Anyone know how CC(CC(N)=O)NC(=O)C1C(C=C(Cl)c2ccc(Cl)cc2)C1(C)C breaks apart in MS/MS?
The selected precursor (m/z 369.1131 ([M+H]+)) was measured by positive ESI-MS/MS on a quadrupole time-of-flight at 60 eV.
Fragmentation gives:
|M/Z|Intensity|ion|
|-----|-----|-----|
|153.070|100|C12H9+|
|168.094|72|C13H12+|
|167.086|68|C13H11+|
|125.016|32|C7H6Cl+|
|152.063|32|C12H8+|
|189.047|29|C12H10Cl+|
|169.101|28|C13H13+|
|175.032|28|C11H8Cl+|
|141.070|19||
|165.071|17|C13H9+|
|204.070|15|C13H13Cl+|
|203.063|15|C13H12Cl+|
CCS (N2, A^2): 195.6
